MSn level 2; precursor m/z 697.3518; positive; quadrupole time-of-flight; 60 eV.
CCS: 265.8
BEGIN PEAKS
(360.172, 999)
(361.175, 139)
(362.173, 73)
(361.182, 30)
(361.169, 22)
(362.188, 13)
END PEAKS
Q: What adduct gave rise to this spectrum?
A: [2M+Na]+
Q: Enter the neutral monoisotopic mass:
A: 337.1824
Q: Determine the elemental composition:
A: C17H27N3O2S
Q: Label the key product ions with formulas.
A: 360.172 C17H27N3NaO2S+
